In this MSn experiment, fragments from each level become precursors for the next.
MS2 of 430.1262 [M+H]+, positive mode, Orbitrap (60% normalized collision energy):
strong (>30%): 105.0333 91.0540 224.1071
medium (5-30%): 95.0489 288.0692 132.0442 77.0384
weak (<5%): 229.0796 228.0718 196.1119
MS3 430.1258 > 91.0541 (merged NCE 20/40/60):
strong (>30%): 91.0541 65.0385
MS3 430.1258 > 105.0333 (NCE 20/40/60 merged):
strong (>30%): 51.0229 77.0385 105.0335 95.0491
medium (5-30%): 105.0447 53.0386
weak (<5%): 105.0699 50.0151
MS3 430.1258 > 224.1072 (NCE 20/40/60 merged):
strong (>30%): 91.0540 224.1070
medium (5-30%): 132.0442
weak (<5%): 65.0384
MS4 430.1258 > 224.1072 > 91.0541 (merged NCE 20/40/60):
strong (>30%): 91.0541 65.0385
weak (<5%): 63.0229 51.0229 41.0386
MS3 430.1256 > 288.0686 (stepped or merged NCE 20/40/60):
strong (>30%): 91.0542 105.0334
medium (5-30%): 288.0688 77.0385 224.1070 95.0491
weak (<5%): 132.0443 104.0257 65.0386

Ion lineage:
C21H24N3O3S2+ -(C14H17N3O3S2)-> C7H7+
C21H24N3O3S2+ -(C14H19N3O2S2)-> C7H5O+
C21H24N3O3S2+ -(C6H10N2S)-> C15H14NO3S+
FORMULA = C21H23N3O3S2
SMILES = c1(C(=O)Nc2nc(C(C)C)cs2)ccc(S(=O)(=O)N(C)Cc2ccccc2)cc1
